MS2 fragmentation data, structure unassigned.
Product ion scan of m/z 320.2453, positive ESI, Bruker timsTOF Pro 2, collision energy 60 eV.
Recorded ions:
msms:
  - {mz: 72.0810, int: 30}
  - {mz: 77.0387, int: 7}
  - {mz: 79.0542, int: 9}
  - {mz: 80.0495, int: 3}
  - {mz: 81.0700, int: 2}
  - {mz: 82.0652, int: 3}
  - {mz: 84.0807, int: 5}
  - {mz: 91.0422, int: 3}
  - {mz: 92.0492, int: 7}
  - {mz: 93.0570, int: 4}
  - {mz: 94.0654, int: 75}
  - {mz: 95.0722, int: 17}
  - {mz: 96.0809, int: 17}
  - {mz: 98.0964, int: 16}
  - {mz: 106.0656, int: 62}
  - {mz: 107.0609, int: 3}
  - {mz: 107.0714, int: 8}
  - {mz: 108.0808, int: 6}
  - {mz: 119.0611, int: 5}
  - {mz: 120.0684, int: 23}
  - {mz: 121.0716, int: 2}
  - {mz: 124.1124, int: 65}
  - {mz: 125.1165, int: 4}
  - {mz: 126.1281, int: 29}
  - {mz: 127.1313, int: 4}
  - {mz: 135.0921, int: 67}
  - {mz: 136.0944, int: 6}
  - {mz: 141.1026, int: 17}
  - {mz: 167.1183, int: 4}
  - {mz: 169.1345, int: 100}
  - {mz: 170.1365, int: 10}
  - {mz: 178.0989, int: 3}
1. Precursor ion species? [M+H]+
2. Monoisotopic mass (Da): 319.2372
3. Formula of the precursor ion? C17H30N5O+
4. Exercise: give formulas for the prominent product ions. 169.1345 C9H17N2O+; 135.0921 C8H11N2+; 126.1281 C8H16N+; 124.1124 C8H14N+; 120.0684 C7H8N2+; 106.0656 C7H8N+; 94.0654 C6H8N+; 72.0810 C4H10N+
5. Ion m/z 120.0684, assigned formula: C7H8N2+
6. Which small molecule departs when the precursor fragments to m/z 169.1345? C8H13N3
7. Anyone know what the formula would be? C17H29N5O
8. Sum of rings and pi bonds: 6
9. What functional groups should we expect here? tertiary amine, urea, pyridine, piperidine
10. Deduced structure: c1(CNC(=O)NCC2CCCN(CC)C2)cccc(N(C)C)n1
